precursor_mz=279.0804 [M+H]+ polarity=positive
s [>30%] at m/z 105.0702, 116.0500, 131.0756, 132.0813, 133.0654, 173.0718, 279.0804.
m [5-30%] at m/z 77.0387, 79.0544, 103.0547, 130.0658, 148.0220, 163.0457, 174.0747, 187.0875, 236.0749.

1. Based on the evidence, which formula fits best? C13H14N2O3S
2. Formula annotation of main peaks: 173.0718 C10H9N2O+, 105.0702 C8H9+, 103.0547 C8H7+, 77.0387 C6H5+
3. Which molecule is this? methyl 2-{[5-(3,4-dimethylphenyl)-1,3,4-oxadiazol-2-yl]sulfanyl}acetate
4. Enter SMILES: COC(=O)CSc1nnc(-c2ccc(C)c(C)c2)o1
5. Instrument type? Bruker timsTOF Pro 2
6. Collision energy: stepped 20/40/60 eV
7. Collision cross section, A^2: 162.5
